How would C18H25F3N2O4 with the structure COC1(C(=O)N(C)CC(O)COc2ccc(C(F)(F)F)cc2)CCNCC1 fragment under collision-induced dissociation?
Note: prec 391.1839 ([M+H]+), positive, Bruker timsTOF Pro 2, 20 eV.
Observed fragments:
mz:250.106 ab:100 | mz:391.185 ab:69 | mz:114.092 ab:32 | mz:373.172 ab:9 | mz:262.105 ab:6 | mz:85.065 ab:5 | mz:160.097 ab:4 | mz:359.157 ab:4 | mz:142.087 ab:3 | mz:341.148 ab:3 | mz:232.094 ab:2
CCS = 194.2
